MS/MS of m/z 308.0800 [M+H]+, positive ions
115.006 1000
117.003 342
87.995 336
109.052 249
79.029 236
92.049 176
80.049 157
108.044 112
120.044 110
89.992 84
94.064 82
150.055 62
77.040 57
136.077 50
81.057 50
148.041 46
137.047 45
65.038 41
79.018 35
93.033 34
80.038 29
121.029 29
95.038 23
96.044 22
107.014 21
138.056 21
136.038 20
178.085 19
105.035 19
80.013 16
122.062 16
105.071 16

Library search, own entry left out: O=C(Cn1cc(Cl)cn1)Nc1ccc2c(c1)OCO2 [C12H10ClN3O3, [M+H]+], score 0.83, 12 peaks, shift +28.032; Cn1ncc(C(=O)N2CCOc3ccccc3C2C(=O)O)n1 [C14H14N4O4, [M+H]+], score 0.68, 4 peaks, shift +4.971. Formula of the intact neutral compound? C14H14ClN3O3. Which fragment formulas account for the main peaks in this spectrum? 115.006 C4H4ClN2+; 92.049 C6H6N+; 79.029 C4H3N2+. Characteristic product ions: 77.040 = phenyl. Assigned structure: O=C(Cn1cc(Cl)cn1)Nc1ccc2c(c1)OCCCO2. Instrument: Bruker timsTOF Pro 2. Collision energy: 60 eV. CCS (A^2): 172.7.
